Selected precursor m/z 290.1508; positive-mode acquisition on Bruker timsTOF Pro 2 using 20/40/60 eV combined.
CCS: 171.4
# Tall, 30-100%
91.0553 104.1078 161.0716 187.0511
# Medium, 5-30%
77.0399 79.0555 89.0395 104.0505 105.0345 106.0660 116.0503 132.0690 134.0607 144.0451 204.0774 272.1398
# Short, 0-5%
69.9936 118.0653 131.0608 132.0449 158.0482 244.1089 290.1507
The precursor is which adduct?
[M+H]+
Neutral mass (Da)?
289.1426
Dominant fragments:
204.0774 C10H10N3O2+, 187.0511 C10H7N2O2+, 161.0716 C9H9N2O+, 132.0690 C8H8N2+, 116.0503 C8H6N+, 104.1078 C5H14NO+, 79.0555 C6H7+, 77.0399 C6H5+
Substructure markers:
77.0399 = phenyl
Molecular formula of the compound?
C15H19N3O3
Total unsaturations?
8
Molecular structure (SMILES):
CCC(CCO)NC(=O)Nc1cc(-c2ccccc2)on1
